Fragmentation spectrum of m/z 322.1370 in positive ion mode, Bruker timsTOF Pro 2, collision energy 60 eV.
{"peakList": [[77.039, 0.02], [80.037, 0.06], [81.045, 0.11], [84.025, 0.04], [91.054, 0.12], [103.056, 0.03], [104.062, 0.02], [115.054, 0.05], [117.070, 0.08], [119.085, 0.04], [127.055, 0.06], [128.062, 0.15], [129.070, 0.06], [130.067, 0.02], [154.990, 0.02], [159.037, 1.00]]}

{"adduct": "[M+H]+", "formula": "C16H17F2N3O2", "smiles": "Cn1nc(C(=O)N2CCc3ccccc3C2CO)cc1C(F)F", "name": "{2-[5-(difluoromethyl)-1-methyl-1H-pyrazole-3-carbonyl]-1,2,3,4-tetrahydroisoquinolin-1-yl}methanol"}
